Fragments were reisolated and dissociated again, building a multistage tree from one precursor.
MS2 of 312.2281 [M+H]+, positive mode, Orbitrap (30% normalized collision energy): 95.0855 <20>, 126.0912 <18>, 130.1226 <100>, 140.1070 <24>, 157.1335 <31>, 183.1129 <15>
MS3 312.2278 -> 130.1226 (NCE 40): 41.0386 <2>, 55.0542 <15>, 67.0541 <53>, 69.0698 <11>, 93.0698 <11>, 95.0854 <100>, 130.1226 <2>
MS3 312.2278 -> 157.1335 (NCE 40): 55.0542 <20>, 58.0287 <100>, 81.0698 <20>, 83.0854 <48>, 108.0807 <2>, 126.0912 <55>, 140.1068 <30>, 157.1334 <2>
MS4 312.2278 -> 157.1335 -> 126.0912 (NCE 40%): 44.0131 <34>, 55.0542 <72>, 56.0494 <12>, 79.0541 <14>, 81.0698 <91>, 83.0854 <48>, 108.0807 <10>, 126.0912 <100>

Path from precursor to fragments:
C16H30N3O3+ -(C9H14N2O2)-> C7H16NO+
C16H30N3O3+ -(C8H13NO2)-> C8H17N2O+ -(CH5N)-> C7H12NO+
- Molecular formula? C16H29N3O3
- Identity: 4-({[2-(hydroxymethyl)cyclohexyl]carbamoyl}amino)-N-methylcyclohexane-1-carboxamide
- SMILES: N(C(=O)NC1CCC(C(=O)NC)CC1)C1CCCCC1CO
